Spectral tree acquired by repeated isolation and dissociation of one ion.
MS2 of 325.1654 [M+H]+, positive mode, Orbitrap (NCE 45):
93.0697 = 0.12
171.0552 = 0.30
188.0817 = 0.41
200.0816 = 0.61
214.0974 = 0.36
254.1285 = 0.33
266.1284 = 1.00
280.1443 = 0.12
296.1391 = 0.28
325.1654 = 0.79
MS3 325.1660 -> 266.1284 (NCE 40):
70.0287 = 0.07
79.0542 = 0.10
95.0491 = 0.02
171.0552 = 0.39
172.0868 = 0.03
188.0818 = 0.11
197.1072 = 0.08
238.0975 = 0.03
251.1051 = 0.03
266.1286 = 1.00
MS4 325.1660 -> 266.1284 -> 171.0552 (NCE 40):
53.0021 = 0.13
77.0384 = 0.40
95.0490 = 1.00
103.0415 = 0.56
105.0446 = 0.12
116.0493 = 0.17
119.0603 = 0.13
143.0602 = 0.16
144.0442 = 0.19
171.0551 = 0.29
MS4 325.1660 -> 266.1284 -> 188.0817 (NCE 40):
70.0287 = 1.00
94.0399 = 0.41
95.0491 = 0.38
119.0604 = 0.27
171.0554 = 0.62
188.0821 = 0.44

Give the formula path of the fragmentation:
C18H21N4O2+ -(C2H5NO)-> C16H16N3O+ -(C6H9N)-> C10H7N2O+
C18H21N4O2+ -(C2H5NO)-> C16H16N3O+ -(C6H6)-> C10H10N3O+
- What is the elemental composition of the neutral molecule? C18H20N4O2
- Proposed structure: O=C1CC2(CCCN(c3nccc(Oc4ccccc4)n3)C2)CN1
